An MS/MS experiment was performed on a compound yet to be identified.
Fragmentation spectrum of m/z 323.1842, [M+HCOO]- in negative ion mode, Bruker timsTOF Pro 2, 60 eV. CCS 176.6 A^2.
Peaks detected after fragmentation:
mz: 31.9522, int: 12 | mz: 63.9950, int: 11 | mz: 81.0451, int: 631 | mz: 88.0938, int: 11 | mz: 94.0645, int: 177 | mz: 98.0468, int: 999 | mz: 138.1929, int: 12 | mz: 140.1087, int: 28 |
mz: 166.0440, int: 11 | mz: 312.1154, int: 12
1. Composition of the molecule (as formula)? C13H22N6O
2. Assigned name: 1-[(1-cyclopropyl-1H-1,2,3,4-tetrazol-5-yl)methyl]-3-[(1-ethylcyclobutyl)methyl]urea
3. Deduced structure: CCC1(CNC(=O)NCc2nnnn2C2CC2)CCC1
